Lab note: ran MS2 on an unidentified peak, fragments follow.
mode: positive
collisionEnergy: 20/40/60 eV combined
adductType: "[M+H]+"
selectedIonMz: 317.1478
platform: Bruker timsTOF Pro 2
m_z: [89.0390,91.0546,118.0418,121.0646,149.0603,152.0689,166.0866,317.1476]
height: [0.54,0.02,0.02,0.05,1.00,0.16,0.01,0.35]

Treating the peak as [M+H]+ leaves a neutral of 317.1478 - 1.0073 = 316.1405 Da.
Accurate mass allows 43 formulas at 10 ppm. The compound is C15H19F3N2O2 (+2.1 ppm, 6 rings plus double bonds).
Fragments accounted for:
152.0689 C6H9F3N+, loss of C9H11NO2
149.0603 C9H9O2+, loss of C6H11F3N2
121.0646 C8H9O+, loss of C7H11F3N2O
89.0390 C7H5+, loss of C8H15F3N2O2
The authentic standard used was 1-[4-(methoxymethyl)benzoyl]-6-(trifluoromethyl)piperidin-3-amine, C15H19F3N2O2, SMILES COCc1ccc(C(=O)N2CC(N)CCC2C(F)(F)F)cc1.
